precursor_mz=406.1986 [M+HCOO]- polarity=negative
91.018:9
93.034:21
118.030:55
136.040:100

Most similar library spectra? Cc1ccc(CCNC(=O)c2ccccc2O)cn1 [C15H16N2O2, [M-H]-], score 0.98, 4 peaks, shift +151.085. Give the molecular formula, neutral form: C19H27N3O4. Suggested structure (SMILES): CCCC(=O)NC1CCCN(C(=O)CCOc2ccccc2C(N)=O)C1. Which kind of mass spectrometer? Bruker timsTOF Pro 2. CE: 60 eV. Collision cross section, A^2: 199.5.
